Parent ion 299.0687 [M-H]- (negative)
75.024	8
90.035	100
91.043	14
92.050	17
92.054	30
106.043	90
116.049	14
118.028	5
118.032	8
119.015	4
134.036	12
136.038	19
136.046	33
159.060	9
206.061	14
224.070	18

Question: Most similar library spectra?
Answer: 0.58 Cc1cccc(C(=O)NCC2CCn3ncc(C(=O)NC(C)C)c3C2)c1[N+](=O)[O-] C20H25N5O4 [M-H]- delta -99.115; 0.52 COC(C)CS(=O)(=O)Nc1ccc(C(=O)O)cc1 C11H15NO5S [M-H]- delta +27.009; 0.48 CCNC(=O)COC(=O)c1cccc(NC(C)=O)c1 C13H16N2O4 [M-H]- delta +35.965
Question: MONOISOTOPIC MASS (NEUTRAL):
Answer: 300.0746
Question: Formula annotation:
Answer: C15H12N2O5
Question: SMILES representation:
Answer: [O-][N+](=O)c1ccc(C(=O)Nc2cccc(C(=O)O)c2)cc1C
Question: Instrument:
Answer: Bruker timsTOF Pro 2
Question: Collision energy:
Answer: 60 eV
Question: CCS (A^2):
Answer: 169.7
